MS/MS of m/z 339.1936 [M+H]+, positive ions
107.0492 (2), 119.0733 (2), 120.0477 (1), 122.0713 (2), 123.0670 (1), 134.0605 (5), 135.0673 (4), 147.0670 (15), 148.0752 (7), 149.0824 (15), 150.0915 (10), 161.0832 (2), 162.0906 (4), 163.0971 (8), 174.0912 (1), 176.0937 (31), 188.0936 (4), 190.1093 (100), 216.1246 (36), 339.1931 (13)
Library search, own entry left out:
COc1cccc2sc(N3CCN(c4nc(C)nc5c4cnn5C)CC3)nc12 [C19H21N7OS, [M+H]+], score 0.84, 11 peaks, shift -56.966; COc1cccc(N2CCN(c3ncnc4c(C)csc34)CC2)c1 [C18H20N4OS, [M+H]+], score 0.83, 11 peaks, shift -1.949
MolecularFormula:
C18H22N6O
Best-matching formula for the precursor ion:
C18H23N6O+
Give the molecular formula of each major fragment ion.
216.1246 C11H14N5+, 190.1093 C9H12N5+, 176.0937 C8H10N5+, 150.0915 C9H12NO+, 149.0824 C7H9N4+, 148.0752 C9H10NO+, 147.0670 C7H7N4+, 134.0605 C8H8NO+
Proposed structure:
COc1cccc(N2CCN(c3nc(C)nc4c3cnn4C)CC2)c1
MS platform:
Bruker timsTOF Pro 2
Energy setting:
40 eV
Collision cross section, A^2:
188.4
